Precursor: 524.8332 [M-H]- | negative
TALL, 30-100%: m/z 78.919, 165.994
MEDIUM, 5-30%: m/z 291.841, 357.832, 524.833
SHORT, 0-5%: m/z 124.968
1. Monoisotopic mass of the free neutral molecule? 525.8421
2. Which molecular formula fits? C13H6Br2F6N2O2S
3. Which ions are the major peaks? 357.832 C8HBr2F3NO2-, 291.841 C7HBr2FNO-, 165.994 C5H3F3NS-, 78.919 Br-
4. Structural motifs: amide; benzene ring; thiazole; trifluoromethyl; aryl bromide
5. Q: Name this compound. Thifluzamide
6. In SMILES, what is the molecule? Cc1nc(C(F)(F)F)c(C(=O)Nc2c(Br)cc(OC(F)(F)F)cc2Br)s1
7. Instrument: Orbitrap ID-X
8. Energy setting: NCE 20
